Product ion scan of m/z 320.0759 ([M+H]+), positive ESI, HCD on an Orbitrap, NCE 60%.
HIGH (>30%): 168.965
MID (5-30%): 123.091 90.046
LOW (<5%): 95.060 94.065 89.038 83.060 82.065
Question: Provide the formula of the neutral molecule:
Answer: C15H18BrN3
Question: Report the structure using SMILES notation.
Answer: Cc1nccn1CC1CN(Cc2ccccc2Br)C1
